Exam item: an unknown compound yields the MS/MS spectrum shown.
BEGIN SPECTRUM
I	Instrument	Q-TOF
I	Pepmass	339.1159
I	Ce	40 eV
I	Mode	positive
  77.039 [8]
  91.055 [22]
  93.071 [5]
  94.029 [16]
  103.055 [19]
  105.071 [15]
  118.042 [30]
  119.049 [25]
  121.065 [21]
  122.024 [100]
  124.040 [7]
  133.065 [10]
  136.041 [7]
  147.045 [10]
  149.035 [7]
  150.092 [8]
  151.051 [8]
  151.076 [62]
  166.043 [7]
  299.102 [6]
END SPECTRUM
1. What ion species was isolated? [M+H]+
2. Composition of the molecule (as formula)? C16H16F2N2O4
3. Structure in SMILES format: COc1cc(CCNC(=O)c2ccc(=O)[nH]c2)ccc1OC(F)F
